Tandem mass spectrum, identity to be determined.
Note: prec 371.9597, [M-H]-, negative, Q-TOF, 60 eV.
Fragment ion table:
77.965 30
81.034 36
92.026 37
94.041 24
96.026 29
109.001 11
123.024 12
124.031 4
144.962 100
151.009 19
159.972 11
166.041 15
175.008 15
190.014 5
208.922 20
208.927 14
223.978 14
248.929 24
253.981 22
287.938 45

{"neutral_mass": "372.9666", "precursor_ion": "C11H7Cl2F3N3O2S-", "fragments": "253.981 C9H5ClN3O2S-, 144.962 C6H3Cl2-, 124.031 C5H3FN3-, 94.041 C4H4N3-, 92.026 C4H2N3-, 77.965 NO2S-", "formula": "C11H8Cl2F3N3O2S", "rdbe": "7", "groups": "sulfonamide, benzene ring, pyrazole, trifluoromethyl, aryl chloride", "smiles": "O=S(=O)(Nc1ccn(CC(F)(F)F)n1)c1cccc(Cl)c1Cl"}
